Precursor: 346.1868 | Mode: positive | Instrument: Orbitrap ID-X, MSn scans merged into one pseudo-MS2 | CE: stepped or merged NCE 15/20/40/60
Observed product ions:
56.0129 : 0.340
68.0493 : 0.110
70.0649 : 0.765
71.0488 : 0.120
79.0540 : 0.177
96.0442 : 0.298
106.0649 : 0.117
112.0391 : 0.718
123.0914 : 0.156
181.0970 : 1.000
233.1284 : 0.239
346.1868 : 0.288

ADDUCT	[M+H]+
PRECURSOR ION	C17H24N5O3+
DIAGNOSTIC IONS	70.0649 = pyrrolinium (proline/pyrrolidine immonium)
FORMULA	C17H23N5O3
SMILES	CCOc1ccccc1NC(=O)N1CCC(n2cc(COC)nn2)C1
